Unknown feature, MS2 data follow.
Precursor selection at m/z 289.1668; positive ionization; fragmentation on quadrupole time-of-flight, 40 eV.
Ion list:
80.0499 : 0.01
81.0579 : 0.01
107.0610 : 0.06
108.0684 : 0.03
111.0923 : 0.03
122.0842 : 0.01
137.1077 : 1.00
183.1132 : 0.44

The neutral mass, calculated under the [M+H]+ assumption, is 289.1668 - 1.0073 = 288.1595 Da.
Mass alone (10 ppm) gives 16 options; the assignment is C15H20N4O2, error +3.1 ppm, RDBE 8.
With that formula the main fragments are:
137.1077 C8H13N2+, loss of C7H8N2O2
108.0684 C6H8N2+, loss of C9H13N2O2
107.0610 C6H7N2+, loss of C9H14N2O2
With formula C15H20N4O2, the structure that explains the spectrum is Cc1nn(C)c(C)c1C(C)C(=O)Nc1cnccc1CO.
